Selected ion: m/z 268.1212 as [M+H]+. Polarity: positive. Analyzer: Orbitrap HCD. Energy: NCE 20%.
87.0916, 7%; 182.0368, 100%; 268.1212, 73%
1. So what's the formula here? C13H18ClN3O
2. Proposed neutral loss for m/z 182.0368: C4H10N2
3. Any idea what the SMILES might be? O=C(NCCN1CCNCC1)c1ccccc1Cl
